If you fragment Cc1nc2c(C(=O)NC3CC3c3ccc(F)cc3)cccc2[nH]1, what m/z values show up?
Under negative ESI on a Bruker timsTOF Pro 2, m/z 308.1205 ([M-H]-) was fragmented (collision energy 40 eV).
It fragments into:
strong (>30%): 130.054 131.062
medium (5-30%): 156.058 281.110 290.111 308.121
weak (<5%): 115.030 174.067
